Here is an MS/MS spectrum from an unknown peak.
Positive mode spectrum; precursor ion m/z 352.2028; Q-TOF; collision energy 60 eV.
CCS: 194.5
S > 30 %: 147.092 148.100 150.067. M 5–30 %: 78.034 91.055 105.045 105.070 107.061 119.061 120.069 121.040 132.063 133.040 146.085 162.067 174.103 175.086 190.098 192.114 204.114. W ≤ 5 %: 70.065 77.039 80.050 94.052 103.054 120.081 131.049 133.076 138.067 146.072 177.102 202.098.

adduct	[M+H]+
formula	C21H25N3O2
rdbe	11
smiles	COc1ccccc1C1(CNC(=O)c2ccc(N3CCCC3)nc2)CC1
